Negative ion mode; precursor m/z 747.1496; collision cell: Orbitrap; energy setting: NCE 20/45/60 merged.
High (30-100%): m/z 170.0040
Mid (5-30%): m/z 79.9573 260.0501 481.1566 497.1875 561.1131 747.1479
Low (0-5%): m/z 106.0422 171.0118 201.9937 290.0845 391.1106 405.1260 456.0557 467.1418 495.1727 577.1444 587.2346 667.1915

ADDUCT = [M-H]-
FORMULA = C37H36N2O9S3
NAME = Brillant blue
SMILES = c1cc(N(CC)Cc2cccc(S(=O)(=O)[O-])c2)ccc1C(=C1C=CC(=[N+](CC)Cc2cccc(S(=O)(=O)O)c2)C=C1)c1ccccc1S(=O)(=O)O
